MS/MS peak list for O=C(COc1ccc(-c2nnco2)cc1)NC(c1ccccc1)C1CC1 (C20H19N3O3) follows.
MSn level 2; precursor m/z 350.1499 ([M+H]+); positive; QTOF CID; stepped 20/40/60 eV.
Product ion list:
91.055 <0.349> C7H7+, 93.034 <0.022> C6H5O+, 115.055 <0.035> C9H7+,
116.062 <0.083> C9H8+, 121.029 <0.253>, 129.070 <0.073> C10H9+,
131.086 <1.000> C10H11+, 163.051 <0.216> C8H7N2O2+, 350.151 <0.082> C20H20N3O3+
